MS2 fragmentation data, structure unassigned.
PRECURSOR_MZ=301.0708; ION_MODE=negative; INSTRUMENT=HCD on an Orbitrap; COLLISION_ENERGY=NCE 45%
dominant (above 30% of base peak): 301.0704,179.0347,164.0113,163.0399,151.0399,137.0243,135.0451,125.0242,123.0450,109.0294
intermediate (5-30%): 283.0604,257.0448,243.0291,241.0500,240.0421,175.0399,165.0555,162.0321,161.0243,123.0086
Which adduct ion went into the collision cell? [M-H]-. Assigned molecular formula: C16H14O6. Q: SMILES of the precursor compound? Oc1cc2c(cc1O)C1c3ccc(O)c(O)c3OCC1(O)C2. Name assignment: Hematoxylin.
